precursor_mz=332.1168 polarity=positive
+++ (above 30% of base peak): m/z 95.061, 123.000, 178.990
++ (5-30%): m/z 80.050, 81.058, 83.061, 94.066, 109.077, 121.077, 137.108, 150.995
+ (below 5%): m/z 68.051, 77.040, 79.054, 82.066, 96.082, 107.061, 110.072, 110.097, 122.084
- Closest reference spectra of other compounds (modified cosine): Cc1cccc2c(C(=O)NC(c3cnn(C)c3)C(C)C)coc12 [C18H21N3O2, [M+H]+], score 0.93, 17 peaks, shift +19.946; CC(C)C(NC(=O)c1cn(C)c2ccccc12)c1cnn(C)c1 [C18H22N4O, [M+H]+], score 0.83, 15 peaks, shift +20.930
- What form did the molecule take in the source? [M+H]+
- Possible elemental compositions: C10H17F4N5OS (+1.6 ppm), C17H18ClN3O2 (+2.3 ppm), C23H13N3 (-4.3 ppm), C10H20F3N5S2 (-5.1 ppm), C10H17N7O4S (+9.8 ppm); 60 CHNOPSFCl formulas within 10 ppm
- Chemical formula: C17H18ClN3O2
- Precursor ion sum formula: C17H19ClN3O2+
- Annotate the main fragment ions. 178.990 C9H4ClO2+; 123.000 C7H4Cl+; 95.061 C5H7N2+; 83.061 C4H7N2+; 80.050 C5H6N+
- Resolved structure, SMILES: CC(C)C(NC(=O)c1c(Cl)oc2ccccc12)c1cnn(C)c1
- Instrument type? Bruker timsTOF Pro 2
- CE: 60 eV
- CCS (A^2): 184.1
